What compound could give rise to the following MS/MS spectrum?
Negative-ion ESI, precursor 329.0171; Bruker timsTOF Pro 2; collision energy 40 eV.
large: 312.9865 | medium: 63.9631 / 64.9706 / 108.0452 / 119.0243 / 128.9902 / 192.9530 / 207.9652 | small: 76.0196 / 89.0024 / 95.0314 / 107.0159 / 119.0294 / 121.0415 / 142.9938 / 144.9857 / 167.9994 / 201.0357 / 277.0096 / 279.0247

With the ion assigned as [M-H]-, the free molecule has mass 329.0171 + 1.0073 = 330.0244.
Against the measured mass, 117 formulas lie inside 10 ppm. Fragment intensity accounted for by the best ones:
C14H10N4O2S2 -0.4 ppm, 97%
C8H9F3N4O5S -0.6 ppm, 97%
C13H12ClFN2O3S +0.8 ppm, 100%
C12H12FN2O4PS +1.3 ppm, 100%
C10H13ClF2N2O4S -2.7 ppm, 100%
The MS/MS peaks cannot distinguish C13H12ClFN2O3S from C12H12FN2O4PS. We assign C13H12ClFN2O3S (+0.8 ppm error, RDBE 8).
Major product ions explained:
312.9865 C12H7ClFN2O3S-, loss of CH4
207.9652 C6H4ClFNO2S-, loss of C7H7NO
192.9530 C6H3ClFO2S-, loss of C7H8N2O
119.0243 C6H3N2O-, loss of C7H8ClFO2S
108.0452 C6H6NO-, loss of C7H5ClFNO2S
64.9706 HO2S-, loss of C13H10ClFN2O
63.9631 O2S-, loss of C13H11ClFN2O
Substructure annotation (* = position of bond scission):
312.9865 *Oc1ccc(CNS(=O)(=O)c2ccc(F)cc2Cl)cn1
207.9652 *NS(=O)(=O)c1ccc(F)cc1Cl
192.9530 *S(=O)(=O)c1ccc(F)cc1Cl
119.0243 *NCc1ccc(O*)nc1
Verdict: COc1ccc(CNS(=O)(=O)c2ccc(F)cc2Cl)cn1 (formula C13H12ClFN2O3S).
